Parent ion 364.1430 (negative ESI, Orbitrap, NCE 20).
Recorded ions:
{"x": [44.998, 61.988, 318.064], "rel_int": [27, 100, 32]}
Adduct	[M+Cl]-
Formula	C18H23N3O3
Smiles	O=C(COCc1ccccc1)NC1CC(Cn2ccnc2)CC1O
